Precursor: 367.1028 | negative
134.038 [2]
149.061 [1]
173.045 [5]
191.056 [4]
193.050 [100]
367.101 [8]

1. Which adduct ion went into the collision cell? [M-H]-
2. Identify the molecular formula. C17H20O9
3. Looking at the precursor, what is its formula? C17H19O9-
4. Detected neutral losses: C10H8O3 (a feruloyl unit) to 191.056
5. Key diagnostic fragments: 191.056 = quinate
6. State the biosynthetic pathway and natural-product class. Shikimates and Phenylpropanoids; Phenylpropanoids (C6-C3)
7. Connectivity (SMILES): COc1cc(C=CC(=O)OC2CC(O)(C(=O)O)CC(O)C2O)ccc1O
8. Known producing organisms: Coffea canephora, Artemisia annua, Prunus cerasus, among others
9. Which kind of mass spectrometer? Orbitrap ID-X
10. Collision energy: NCE 20
